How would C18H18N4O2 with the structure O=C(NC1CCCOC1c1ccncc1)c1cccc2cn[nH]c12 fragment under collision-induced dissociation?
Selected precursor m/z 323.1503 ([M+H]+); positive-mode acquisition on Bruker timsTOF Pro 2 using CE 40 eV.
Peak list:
106.0656 [5] 134.0603 [100]
145.0401 [16] 162.0918 [89]
